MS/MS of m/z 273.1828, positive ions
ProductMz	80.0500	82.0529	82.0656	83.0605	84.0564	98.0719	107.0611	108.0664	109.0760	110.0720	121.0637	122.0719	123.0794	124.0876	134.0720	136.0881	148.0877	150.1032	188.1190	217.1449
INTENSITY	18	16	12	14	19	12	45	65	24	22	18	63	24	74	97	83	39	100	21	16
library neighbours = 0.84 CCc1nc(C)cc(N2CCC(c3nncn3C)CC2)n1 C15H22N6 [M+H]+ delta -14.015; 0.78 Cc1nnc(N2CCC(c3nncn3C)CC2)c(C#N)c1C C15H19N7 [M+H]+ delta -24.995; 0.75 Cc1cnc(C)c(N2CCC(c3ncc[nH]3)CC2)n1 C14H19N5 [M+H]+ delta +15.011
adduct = [M+H]+
formula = C14H20N6
precursor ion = C14H21N6+
fragments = 150.1032 C8H12N3+, 148.0877 C8H10N3+, 136.0881 C7H10N3+, 134.0720 C7H8N3+, 124.0876 C6H10N3+, 123.0794 C6H9N3+, 122.0719 C6H8N3+, 107.0611 C6H7N2+
groups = piperidine; pyrimidine
smiles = C1CN(c2cc(C)nc(C)n2)CCC1c1nncn1C
instrument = Bruker timsTOF Pro 2
collision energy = 60 eV
ccs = 161.7
